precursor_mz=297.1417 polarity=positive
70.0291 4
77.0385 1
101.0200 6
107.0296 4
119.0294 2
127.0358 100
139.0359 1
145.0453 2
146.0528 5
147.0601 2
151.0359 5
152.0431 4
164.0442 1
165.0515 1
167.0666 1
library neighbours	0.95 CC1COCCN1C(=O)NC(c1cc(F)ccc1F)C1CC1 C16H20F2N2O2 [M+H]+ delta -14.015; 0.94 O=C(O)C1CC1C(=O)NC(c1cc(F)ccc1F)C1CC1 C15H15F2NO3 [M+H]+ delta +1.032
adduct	[M+H]+
neutral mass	296.1336
formula	C15H18F2N2O2
smiles	O=C(NC(c1cc(F)ccc1F)C1CC1)N1CCOCC1
instrument	Bruker timsTOF Pro 2
collision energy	60 eV
ccs	166.3
